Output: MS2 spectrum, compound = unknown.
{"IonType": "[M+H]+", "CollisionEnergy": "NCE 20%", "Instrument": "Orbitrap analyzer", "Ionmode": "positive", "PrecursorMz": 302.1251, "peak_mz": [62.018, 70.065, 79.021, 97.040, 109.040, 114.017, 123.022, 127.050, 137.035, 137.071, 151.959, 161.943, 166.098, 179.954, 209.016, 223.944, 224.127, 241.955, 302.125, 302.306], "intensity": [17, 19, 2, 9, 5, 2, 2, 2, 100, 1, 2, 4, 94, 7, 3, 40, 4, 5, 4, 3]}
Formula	C14H15N5O3
Smiles	O=C(Cn1ncccc1=O)N1CCC(Oc2cnccn2)C1
